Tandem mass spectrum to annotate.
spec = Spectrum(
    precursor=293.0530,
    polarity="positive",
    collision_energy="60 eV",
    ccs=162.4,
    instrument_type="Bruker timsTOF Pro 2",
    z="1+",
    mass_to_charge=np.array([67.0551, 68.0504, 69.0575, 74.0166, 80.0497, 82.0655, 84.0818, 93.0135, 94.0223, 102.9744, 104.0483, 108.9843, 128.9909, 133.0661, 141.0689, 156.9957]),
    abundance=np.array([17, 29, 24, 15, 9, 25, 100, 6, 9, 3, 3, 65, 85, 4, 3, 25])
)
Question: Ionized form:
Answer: [M+H]+
Question: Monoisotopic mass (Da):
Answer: 292.0449
Question: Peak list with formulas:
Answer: 128.9909 C6H3ClF+, 108.9843 C6H2Cl+, 94.0223 C6H3F+, 84.0818 C5H10N+, 82.0655 C5H8N+, 69.0575 C4H7N+, 68.0504 C4H6N+, 67.0551 C5H7+
Question: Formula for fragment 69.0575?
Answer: C4H7N+
Question: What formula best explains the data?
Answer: C11H14ClFN2O2S
Question: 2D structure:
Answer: C1(C(CN)NS(=O)(=O)c2cc(F)ccc2Cl)CC1
